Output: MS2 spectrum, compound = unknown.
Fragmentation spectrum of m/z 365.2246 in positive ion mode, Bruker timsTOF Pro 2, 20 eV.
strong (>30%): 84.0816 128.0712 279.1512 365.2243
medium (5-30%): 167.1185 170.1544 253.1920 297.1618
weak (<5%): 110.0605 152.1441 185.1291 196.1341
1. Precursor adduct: [M+H]+
2. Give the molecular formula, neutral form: C20H29FN2O3
3. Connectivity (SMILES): CC(CNC(=O)N1CCC(OC2CCCC2)CC1)Oc1ccc(F)cc1
